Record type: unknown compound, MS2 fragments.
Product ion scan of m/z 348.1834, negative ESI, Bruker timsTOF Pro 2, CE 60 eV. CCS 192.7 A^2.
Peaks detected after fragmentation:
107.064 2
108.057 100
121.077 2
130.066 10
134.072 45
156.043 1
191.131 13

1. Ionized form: [M-H]-
2. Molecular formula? C20H23N5O
3. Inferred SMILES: Cc1ccc(NC2CCN(C(=O)c3c(C)[nH]c4ccccc34)CC2)nn1
4. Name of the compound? 6-methyl-N-[1-(2-methyl-1H-indole-3-carbonyl)piperidin-4-yl]pyridazin-3-amine
